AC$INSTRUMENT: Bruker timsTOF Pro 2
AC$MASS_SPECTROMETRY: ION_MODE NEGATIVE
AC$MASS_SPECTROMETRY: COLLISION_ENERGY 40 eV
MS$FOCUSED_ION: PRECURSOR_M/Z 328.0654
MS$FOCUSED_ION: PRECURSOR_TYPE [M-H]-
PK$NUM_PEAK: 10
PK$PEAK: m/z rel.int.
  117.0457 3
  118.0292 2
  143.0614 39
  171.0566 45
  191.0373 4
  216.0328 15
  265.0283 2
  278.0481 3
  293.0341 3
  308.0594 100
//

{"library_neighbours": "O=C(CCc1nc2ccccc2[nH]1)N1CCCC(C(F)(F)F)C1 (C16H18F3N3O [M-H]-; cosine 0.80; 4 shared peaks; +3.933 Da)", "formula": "C17H13ClFN3O", "smiles": "c1ccc(F)c(NC(=O)c2n[nH]c(-c3ccc(Cl)cc3)c2C)c1"}
